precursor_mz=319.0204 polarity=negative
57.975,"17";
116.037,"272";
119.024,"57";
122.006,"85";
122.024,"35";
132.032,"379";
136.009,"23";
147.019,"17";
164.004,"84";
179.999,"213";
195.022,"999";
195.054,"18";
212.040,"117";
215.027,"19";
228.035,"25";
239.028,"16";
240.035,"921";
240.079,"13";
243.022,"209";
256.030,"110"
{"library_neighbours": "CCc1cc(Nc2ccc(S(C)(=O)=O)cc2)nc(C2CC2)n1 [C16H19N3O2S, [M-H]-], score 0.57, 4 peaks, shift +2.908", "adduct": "[M-H]-", "candidate_formulas": "C13H8N2O8 (-1.2 ppm), C11H14Cl2N4OS (+3.6 ppm), C12H11F3N2OS2 (+3.7 ppm), C14H12N2O3S2 (-3.9 ppm); 46 CHNOPSFCl formulas within 5 ppm", "formula": "C14H12N2O3S2", "precursor_ion": "C14H11N2O3S2-", "fragments": "240.035 C13H8N2OS-; 164.004 C7H4N2OS-; 122.006 C6H4NS-", "groups": "sulfone, aniline nitrogen, benzene ring, furan, thiazole", "smiles": "CS(=O)(=O)c1ccc(Nc2nc(-c3ccoc3)cs2)cc1", "instrument": "Orbitrap ID-X", "collision_energy": "60% (normalized)"}
